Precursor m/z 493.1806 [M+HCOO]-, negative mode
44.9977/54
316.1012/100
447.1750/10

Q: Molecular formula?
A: C26H28N2O3S
Q: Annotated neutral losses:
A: CH2O2 (formic acid from the adduct) to 447.1750
Q: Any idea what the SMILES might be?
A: O=C(CC(c1ccccc1)c1ccccc1)NCCS(=O)(=O)N1CCc2ccccc2C1
Q: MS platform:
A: Orbitrap ID-X
Q: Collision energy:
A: NCE 15
